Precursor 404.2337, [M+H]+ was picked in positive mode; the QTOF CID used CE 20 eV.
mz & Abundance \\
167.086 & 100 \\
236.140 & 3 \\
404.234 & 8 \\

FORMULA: C25H29N3O2
PRECURSOR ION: C25H30N3O2+
FRAGMENTS: 167.086 C13H11+
SMILES: CC(NC(=O)CN1CCN(C(c2ccccc2)c2ccccc2)CC1)c1ccco1
